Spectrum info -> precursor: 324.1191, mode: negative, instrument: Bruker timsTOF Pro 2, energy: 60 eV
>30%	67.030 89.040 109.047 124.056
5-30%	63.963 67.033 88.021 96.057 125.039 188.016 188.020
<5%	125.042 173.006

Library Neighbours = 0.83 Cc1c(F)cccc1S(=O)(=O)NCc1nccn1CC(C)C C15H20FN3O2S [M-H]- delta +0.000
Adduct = [M-H]-
Formula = C15H20FN3O2S
Fragments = 109.047 C7H6F-; 67.030 C3H3N2-; 63.963 O2S-
Groups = sulfonamide, benzene ring, imidazole, aryl fluoride
Name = 3-fluoro-5-methyl-N-{[1-(2-methylpropyl)-1H-imidazol-2-yl]methyl}benzene-1-sulfonamide
Smiles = O=S(=O)(NCc1nccn1CC(C)C)c1cc(C)cc(F)c1
